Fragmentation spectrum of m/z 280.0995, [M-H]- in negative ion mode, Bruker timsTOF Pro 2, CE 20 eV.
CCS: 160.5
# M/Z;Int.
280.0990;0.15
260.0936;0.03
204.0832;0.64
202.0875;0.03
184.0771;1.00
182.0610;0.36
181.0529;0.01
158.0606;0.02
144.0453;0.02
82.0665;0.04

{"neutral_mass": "281.1063", "candidate_formulas": "C14H16FNO4 (+1.6 ppm), C11H17F2NO5 (-2.5 ppm), C9H19N3O5S (+7.9 ppm), C11H16N5O2P (+9.3 ppm); 25 CHNOPSFCl formulas within 10 ppm", "formula": "C14H16FNO4", "fragments": "204.0832 C12H11FNO-, 184.0771 C12H10NO-, 182.0610 C12H8NO-, 82.0665 C5H8N-", "rdbe": "7", "smiles": "COCC1(C(=O)O)CCCN1C(=O)c1ccccc1F"}
